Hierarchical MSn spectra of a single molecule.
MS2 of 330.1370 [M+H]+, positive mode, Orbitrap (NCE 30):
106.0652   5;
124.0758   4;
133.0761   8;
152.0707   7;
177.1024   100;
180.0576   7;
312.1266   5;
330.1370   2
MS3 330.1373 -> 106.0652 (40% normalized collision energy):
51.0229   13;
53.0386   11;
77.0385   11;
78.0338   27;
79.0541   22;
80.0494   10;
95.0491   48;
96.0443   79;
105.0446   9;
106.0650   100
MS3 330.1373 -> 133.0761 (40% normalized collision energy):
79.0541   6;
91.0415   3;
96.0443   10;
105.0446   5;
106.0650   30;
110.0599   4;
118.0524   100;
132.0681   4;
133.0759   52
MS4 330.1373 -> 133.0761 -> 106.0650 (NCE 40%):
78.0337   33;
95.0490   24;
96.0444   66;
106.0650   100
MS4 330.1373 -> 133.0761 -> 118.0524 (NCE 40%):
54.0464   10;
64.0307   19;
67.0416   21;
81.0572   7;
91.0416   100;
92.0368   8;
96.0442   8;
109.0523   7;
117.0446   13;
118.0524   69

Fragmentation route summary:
C18H21ClN3O+ -(C11H13ClN2O)-> C7H8N+
C18H21ClN3O+ -(C10H12ClNO)-> C8H9N2+ -(CHN)-> C7H8N+
C18H21ClN3O+ -(C10H12ClNO)-> C8H9N2+ -(CH3)-> C7H6N2+
formula	C18H20ClN3O
smiles	C1NCCN(C(=O)c2ncccc2CC)C1c1cccc(Cl)c1
